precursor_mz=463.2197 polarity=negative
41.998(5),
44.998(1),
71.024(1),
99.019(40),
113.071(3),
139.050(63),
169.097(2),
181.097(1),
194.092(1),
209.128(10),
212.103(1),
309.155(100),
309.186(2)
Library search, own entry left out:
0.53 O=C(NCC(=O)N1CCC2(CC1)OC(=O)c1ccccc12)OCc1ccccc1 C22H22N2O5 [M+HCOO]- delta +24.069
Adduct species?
[M+HCOO]-
Formula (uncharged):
C21H30N4O5
Fragmentation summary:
41.998 CNO-
Are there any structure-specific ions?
41.998 = cyanate
Assigned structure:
C(=O)(NC(CC(C)C)C(=O)NCC(N)=O)C1CCCN1C(=O)OCc1ccccc1
Identity:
Z-Pro-leu-gly-NH2
Which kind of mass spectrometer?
Orbitrap ID-X
Which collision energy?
NCE 15/20/60 merged
